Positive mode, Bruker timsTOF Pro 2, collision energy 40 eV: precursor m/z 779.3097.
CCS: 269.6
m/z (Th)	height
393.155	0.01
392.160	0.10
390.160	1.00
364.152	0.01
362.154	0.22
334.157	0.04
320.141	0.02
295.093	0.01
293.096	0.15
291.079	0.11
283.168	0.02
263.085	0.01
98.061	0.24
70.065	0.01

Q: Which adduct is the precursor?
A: [2M+H]+
Q: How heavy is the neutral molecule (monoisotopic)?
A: 389.1522
Q: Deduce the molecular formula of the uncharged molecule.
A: C18H23N5O3S
Q: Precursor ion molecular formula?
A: C36H47N10O6S2+
Q: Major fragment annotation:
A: 98.061 C5H8NO+
Q: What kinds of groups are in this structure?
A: amide; sulfonamide; benzene ring; pyrrolidine
Q: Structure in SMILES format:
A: Cc1c(C(=O)N2CCCC2)nnn1-c1cccc2c1CCN(S(C)(=O)=O)C2
